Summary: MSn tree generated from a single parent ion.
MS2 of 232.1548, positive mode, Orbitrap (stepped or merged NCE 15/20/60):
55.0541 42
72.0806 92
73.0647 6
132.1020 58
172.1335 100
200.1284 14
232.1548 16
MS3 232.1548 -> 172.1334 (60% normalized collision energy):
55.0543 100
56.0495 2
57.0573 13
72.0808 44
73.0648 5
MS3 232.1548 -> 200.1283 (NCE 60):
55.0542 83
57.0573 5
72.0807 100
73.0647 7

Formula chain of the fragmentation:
C11H22NO4+ -(C2H4O2)-> C9H18NO2+
C11H22NO4+ -(CH4O)-> C10H18NO3+
ADDUCT	[M+H]+
FORMULA	C11H21NO4
CLASS	Organic acids and derivatives > Carboxylic acids and derivatives > Amino acids, peptides, and analogues
SMILES	OC(C(=O)NC(C(=O)OC)C(C)C)C(C)C
